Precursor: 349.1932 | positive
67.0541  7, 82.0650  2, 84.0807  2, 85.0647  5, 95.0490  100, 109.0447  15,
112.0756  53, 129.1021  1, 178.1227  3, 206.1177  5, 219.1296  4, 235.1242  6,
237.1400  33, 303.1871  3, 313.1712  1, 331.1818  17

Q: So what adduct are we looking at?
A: [M+H]+
Q: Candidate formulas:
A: C10H27F2N6O3P (+2.6 ppm), C19H25FN2O3 (+2.9 ppm), C13H27F3N2O5 (-3.7 ppm), C17H22F2N6 (-4.2 ppm); 22 CHNOPSFCl formulas within 5 ppm
Q: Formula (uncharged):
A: C19H25FN2O3
Q: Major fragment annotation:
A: 237.1400 C13H18FN2O+, 112.0756 C6H10NO+, 95.0490 C6H7O+
Q: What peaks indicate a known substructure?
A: 109.0447 = fluorobenzyl
Q: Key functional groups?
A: amide; alcohol; benzene ring; piperidine; aryl fluoride
Q: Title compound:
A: N-[(4-fluorophenyl)methyl]-1-(1-hydroxycyclopentanecarbonyl)piperidine-4-carboxamide
Q: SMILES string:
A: O=C(NCc1ccc(F)cc1)C1CCN(C(=O)C2(O)CCCC2)CC1
Q: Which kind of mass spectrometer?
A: Orbitrap ID-X
Q: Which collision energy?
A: 30% (normalized)
